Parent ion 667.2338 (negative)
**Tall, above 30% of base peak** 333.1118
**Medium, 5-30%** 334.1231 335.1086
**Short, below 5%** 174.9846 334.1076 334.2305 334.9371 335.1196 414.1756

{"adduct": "[2M-H]-", "formula": "C16H19ClN4O2", "instrument": "Bruker timsTOF Pro 2", "collision_energy": "20 eV", "ccs": "243.9"}
